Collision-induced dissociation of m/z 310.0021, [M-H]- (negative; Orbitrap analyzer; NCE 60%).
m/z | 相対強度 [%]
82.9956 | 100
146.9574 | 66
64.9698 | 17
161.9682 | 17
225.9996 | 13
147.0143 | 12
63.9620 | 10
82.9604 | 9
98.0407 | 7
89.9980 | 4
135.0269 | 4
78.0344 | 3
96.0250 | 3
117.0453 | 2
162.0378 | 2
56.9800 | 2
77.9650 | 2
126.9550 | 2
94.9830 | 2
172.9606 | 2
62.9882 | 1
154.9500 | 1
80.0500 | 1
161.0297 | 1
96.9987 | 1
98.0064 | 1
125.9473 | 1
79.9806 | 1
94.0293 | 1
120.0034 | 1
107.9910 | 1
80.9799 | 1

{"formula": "C10H11F2NO4S2", "smiles": "c1(S(=O)(=O)N2CCC(F)(F)C(C(=O)O)C2)ccsc1"}
